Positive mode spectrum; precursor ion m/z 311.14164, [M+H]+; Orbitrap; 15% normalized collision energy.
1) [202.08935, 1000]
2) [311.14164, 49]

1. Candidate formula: C15H22N2O3S
2. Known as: 4-{[1-(cyclopropanesulfonyl)piperidin-4-yl]methoxy}-3-methylpyridine
3. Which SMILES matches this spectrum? Cc1cnccc1OCC1CCN(S(=O)(=O)C2CC2)CC1
